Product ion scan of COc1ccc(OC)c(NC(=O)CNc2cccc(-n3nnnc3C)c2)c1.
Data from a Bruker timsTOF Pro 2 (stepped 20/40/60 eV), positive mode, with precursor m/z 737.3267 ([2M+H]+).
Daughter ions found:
132.0686 2 C8H8N2+
154.0871 16 C8H12NO2+
160.0877 100
188.0932 5 C9H10N5+
326.1508 11
369.1678 86 C18H21N6O3+
